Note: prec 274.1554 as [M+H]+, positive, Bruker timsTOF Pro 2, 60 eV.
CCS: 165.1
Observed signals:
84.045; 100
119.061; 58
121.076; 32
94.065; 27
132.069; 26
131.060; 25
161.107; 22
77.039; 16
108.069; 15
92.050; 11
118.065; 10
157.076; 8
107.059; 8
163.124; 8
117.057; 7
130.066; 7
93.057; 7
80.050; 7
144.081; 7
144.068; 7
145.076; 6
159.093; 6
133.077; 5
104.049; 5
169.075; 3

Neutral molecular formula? C15H19N3O2. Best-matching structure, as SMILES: c1ccc(N2CCCC2)c(NC(=O)C2CCC(=O)N2)c1.
